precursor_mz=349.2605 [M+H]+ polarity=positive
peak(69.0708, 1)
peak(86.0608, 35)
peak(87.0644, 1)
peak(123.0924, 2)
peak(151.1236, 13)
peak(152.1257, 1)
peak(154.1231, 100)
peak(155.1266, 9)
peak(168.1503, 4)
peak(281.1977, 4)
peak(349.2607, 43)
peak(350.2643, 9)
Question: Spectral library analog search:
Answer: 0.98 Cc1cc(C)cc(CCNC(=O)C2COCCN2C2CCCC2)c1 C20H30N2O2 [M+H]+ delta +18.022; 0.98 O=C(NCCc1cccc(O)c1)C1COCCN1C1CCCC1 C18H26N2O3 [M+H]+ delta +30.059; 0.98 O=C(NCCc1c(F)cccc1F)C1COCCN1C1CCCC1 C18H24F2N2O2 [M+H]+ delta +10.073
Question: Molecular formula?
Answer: C19H32N4O2
Question: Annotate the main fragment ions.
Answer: 281.1977 C14H25N4O2+; 168.1503 C9H18N3+; 154.1231 C9H16NO+; 151.1236 C9H15N2+; 86.0608 C4H8NO+
Question: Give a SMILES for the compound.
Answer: Cc1nn(C)c(C)c1CC(C)NC(=O)C1COCCN1C1CCCC1
Question: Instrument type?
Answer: Bruker timsTOF Pro 2
Question: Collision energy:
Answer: stepped 20/40/60 eV
Question: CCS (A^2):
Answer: 183.6
